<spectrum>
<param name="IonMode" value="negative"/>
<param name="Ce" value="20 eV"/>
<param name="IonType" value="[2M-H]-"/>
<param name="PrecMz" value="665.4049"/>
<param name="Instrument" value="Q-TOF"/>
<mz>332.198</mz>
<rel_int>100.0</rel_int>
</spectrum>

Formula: C18H27N3O3
